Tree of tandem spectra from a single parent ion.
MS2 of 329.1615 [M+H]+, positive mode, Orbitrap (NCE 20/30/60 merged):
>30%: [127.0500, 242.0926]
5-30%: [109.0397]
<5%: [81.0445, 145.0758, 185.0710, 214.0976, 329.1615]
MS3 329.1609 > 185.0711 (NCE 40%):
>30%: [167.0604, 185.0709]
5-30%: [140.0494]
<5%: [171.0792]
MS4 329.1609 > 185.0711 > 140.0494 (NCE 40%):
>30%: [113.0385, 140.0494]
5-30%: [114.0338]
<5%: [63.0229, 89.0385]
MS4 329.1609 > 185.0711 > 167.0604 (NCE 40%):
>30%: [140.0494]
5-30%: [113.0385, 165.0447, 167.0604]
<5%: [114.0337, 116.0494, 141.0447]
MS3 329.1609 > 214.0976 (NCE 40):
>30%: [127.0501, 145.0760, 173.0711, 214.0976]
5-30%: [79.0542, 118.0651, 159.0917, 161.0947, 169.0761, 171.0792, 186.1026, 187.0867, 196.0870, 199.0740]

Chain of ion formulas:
C17H21N4O3+ -(C6H12N2O2)-> C11H9N2O+ -(CH3NO)-> C10H6N+
C17H21N4O3+ -(C6H12N2O2)-> C11H9N2O+ -(H2O)-> C11H7N2+
C17H21N4O3+ -(C5H9NO2)-> C12H12N3O+
Elemental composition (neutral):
C17H20N4O3
Proposed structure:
n1cn(C)cc1C(=O)Nc1ccc(C)c(C(=O)N2CCOCC2)c1
